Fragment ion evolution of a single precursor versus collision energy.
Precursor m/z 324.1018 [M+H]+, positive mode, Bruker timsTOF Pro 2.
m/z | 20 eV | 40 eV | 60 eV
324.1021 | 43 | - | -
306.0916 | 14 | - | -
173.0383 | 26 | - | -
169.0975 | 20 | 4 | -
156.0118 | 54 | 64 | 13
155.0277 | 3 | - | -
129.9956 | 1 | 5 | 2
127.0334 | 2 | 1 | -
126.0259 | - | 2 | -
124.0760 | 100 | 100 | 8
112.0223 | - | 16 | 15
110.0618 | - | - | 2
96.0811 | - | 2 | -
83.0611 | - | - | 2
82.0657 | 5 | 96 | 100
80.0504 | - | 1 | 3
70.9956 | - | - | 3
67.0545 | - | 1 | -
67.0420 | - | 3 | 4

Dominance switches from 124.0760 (C7H10NO+) to 82.0657 (C5H8N+) across the collision energy range.
Product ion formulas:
306.0916 C14H16N3O3S+; 169.0975 C8H13N2O2+; 156.0118 C6H6NO2S+; 124.0760 C7H10NO+; 112.0223 C5H6NS+; 82.0657 C5H8N+
Molecular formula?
C14H17N3O4S
Inferred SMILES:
c1nc(C(C)NC(=O)C(C)c2c(C)noc2C)sc1C(=O)O
